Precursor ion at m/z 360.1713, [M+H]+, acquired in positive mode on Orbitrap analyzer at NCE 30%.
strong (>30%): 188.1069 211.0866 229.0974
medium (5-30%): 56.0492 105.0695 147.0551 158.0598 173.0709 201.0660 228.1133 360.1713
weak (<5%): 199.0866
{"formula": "C22H21N3O2", "smiles": "c1cccc(-c2ccc(=O)n(C3CN(C(=O)Cc4ccccc4C)C3)n2)c1"}
